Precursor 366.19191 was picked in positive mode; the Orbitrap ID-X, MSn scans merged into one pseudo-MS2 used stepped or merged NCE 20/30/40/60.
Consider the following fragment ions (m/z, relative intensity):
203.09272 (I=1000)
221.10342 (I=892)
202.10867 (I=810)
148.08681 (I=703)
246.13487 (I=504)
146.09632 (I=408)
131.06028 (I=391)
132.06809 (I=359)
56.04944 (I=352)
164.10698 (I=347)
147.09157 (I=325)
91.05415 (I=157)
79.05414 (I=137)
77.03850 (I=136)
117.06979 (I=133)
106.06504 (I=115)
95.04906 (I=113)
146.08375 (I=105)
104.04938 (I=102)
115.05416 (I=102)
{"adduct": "[M+H]+", "candidate_formulas": "C20H23N5O2 (-1.5 ppm), C19H27NO6 (+2.2 ppm), C17H29F2NO3S (+2.8 ppm), C15H26F3N5S (-4.0 ppm), C13H28FN7S2 (+4.0 ppm); 20 CHNOPSFCl formulas within 5 ppm", "formula": "C20H23N5O2", "precursor_ion": "C20H24N5O2+", "fragments": "246.13487 C12H16N5O+, 203.09272 C10H11N4O+, 202.10867 C10H12N5+, 164.10698 C10H14NO+, 146.09632 C10H12N+, 91.05415 C7H7+, 79.05414 C6H7+, 56.04944 C3H6N+", "groups": "amide; benzene ring; morpholine; pyrazole", "smiles": "Cc1nn(C)c(C)c1-c1cc(C(=O)N2CCOC(c3ccccc3)C2)[nH]n1"}
